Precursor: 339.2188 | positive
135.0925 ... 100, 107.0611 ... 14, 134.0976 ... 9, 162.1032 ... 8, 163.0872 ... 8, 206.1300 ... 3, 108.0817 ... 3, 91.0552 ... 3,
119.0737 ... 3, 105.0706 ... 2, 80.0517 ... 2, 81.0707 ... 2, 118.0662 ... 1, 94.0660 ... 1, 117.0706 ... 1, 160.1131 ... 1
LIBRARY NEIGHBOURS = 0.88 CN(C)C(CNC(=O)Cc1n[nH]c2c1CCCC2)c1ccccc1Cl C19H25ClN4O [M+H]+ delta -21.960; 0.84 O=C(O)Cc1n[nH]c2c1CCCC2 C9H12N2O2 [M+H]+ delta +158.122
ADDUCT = [M+H]+
FORMULA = C20H26N4O
FRAGMENTS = 135.0925 C8H11N2+, 134.0976 C9H12N+, 107.0611 C6H7N2+
DIAGNOSTIC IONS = 91.0552 = benzyl/tropylium
GROUPS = amide, tertiary amine, benzene ring, piperazine, pyrazole
NAME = 1-(4-methyl-2-phenylpiperazin-1-yl)-2-(4,5,6,7-tetrahydro-1H-indazol-3-yl)ethan-1-one
SMILES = CN1CCN(C(=O)Cc2n[nH]c3c2CCCC3)C(c2ccccc2)C1
INSTRUMENT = Bruker timsTOF Pro 2
COLLISION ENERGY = 60 eV
CCS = 185.9
